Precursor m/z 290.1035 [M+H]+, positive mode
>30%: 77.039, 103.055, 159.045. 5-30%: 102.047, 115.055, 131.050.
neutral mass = 289.0950
formula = C15H15NO5
groups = carboxylic acid, amide, benzene ring, morpholine, furan
name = 4-(3-methyl-1-benzofuran-2-carbonyl)morpholine-3-carboxylic acid
smiles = Cc1c(C(=O)N2CCOCC2C(=O)O)oc2ccccc12
instrument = Bruker timsTOF Pro 2
collision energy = 60 eV
